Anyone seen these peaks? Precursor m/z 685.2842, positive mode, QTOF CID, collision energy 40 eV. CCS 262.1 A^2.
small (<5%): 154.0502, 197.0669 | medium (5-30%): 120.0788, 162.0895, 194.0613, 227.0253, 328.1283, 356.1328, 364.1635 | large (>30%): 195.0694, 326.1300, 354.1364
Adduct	[2M+Na]+
Formula	C16H21N5OS
Smiles	C1CN(C(=O)CSc2nnnn2-c2cccc(C)c2)CCC1C
